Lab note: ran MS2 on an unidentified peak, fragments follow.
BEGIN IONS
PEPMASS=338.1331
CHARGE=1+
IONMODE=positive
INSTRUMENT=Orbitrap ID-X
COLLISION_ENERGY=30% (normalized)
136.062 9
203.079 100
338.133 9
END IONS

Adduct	[M+H]+
Formula	C14H14F3N7
Smiles	FC(F)(F)c1nc(CNc2ncnc3nc[nH]c23)c2n1CCCC2
